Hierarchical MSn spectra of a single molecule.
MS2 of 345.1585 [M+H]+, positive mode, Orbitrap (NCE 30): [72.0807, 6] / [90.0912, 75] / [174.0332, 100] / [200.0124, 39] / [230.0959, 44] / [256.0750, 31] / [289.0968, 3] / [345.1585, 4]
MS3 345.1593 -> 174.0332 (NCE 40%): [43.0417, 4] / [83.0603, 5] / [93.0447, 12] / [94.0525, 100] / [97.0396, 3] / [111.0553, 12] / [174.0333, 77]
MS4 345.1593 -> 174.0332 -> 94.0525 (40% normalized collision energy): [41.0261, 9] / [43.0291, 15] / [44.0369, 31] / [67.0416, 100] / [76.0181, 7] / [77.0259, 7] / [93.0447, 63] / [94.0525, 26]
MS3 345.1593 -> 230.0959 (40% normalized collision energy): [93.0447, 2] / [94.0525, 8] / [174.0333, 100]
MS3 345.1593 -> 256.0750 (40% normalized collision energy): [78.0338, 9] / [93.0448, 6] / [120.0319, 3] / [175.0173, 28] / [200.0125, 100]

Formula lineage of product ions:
C14H25N4O4S+ -(C9H17NO2)-> C5H8N3O2S+ -(H2NO2S)-> C5H6N2+
C14H25N4O4S+ -(C5H9NO2)-> C9H16N3O2S+
C14H25N4O4S+ -(C4H11NO)-> C10H14N3O3S+
formula	C14H24N4O4S
smiles	CCC(CO)NC(=O)Nc1ccc(S(=O)(=O)NC(C)(C)C)cn1
